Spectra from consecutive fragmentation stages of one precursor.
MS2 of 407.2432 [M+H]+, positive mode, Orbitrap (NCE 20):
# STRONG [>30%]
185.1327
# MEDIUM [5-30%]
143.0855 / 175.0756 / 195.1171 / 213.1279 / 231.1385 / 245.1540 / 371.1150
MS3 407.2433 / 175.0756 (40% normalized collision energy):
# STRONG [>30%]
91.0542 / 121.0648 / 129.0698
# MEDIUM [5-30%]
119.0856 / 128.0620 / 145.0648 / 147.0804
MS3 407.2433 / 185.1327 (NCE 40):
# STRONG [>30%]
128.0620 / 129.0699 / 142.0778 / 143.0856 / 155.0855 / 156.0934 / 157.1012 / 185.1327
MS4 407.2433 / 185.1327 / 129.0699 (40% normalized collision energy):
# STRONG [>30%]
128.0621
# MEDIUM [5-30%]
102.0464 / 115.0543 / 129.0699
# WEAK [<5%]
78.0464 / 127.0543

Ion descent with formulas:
C23H35O6+, minus C12H24O4 gives C11H11O2+
C23H35O6+, minus C9H18O6 gives C14H17+, minus C4H8 gives C10H9+
{"formula": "C23H34O6", "smiles": "C=C1C(=O)OC2CC(C)=C(C(C)CCCOC(C)=O)C(OC(=O)CC(C)CC)C12"}
